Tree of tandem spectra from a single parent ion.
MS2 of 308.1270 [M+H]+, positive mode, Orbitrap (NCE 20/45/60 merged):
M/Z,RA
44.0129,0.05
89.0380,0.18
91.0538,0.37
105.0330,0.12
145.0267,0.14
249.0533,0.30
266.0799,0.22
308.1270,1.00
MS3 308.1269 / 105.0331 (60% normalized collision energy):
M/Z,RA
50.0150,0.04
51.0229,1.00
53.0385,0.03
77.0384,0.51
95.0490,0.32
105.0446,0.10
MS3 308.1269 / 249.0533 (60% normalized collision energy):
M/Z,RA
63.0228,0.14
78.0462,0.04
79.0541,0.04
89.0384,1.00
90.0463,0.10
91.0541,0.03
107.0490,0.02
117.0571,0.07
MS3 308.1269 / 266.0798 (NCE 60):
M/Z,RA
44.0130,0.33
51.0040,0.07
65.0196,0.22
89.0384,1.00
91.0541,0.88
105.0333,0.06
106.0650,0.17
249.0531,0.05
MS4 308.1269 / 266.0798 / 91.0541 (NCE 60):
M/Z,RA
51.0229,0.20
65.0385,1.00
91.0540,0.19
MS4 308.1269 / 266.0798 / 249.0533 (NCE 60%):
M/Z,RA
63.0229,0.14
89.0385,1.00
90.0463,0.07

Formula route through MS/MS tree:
C14H18F4NO2+, minus C7H13F4NO gives C7H5O+
C14H18F4NO2+, minus C3H9N gives C11H9F4O2+
C14H18F4NO2+, minus C3H6 gives C11H12F4NO2+, minus C4H5F4NO2 gives C7H7+
C14H18F4NO2+, minus C3H6 gives C11H12F4NO2+, minus H3N gives C11H9F4O2+
{"formula": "C14H17F4NO2", "smiles": "FC(F)C(F)(F)COCc1ccc(C(=O)NC(C)C)cc1", "name": "N-isopropyl-4-[(2,2,3,3-tetrafluoropropoxy)methyl]benzamide"}
